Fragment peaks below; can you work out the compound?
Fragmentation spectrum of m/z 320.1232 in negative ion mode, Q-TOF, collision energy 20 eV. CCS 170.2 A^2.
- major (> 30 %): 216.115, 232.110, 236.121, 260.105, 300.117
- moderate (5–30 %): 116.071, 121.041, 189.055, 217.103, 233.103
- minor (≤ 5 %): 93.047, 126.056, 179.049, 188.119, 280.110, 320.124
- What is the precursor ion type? [M-H]-
- What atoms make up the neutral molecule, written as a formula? C13H18F3N3O3
- Give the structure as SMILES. CCCC(NC(=O)CC(c1nccn1C)C(F)(F)F)C(=O)O
